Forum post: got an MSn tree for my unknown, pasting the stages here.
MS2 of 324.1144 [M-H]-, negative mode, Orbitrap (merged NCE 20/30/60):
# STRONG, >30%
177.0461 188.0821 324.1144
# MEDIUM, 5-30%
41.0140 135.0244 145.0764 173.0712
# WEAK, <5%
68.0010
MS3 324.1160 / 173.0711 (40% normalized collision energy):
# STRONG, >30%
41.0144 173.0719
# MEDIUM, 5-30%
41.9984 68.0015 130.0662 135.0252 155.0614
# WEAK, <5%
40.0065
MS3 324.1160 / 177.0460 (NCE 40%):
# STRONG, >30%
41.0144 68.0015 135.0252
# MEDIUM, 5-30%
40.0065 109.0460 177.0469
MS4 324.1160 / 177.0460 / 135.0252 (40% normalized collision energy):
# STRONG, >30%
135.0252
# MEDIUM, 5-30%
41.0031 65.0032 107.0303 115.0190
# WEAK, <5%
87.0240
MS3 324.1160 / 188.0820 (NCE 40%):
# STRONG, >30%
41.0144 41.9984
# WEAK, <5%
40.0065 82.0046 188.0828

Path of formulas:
C18H15FN3O2-, minus C8H6FNO gives C10H9N2O-
C18H15FN3O2-, minus C8H5FO gives C10H10N3O-
1. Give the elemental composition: C18H16FN3O2
2. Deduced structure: Cc1ccc(C)c(-c2nnc(NC(=O)Cc3ccc(F)cc3)o2)c1
